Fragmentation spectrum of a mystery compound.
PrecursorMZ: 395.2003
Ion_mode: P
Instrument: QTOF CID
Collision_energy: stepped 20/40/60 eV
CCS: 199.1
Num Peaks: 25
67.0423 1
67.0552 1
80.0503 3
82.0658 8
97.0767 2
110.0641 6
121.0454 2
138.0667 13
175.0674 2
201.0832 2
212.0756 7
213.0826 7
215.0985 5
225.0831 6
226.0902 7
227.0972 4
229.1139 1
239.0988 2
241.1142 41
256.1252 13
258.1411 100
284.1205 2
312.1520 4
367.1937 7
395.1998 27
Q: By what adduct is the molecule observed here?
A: [M+H]+
Q: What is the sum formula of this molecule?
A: C21H23FN6O
Q: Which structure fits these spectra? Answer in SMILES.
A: C(CCc1c[nH]nn1)C(=O)N1CCC(c2nccc(-c3ccc(F)cc3)n2)CC1
